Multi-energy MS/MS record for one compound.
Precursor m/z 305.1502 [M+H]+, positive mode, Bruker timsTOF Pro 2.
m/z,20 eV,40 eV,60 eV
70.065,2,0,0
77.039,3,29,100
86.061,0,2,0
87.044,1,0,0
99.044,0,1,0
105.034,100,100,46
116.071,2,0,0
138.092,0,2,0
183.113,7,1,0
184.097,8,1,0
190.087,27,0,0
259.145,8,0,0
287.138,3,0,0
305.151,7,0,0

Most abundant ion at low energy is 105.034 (C7H5O+); at high energy it is 77.039 (C6H5+).
Question: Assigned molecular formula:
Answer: C16H20N2O4
Question: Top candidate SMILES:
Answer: O=C(CCCNC(=O)c1ccccc1)NC(C(=O)O)C1CC1
